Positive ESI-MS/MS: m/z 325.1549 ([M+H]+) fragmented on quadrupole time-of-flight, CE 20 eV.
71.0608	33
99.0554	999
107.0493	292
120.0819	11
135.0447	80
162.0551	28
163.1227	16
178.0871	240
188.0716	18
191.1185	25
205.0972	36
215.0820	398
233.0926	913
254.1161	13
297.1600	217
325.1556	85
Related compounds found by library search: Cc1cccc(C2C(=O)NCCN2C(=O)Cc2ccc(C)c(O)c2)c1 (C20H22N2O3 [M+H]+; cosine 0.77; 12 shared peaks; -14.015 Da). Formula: C19H20N2O3. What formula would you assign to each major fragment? 233.0926 C12H13N2O3+, 215.0820 C12H11N2O2+, 99.0554 C4H7N2O+. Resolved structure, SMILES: Cc1ccccc1C1C(=O)NCCN1C(=O)Cc1cccc(O)c1.
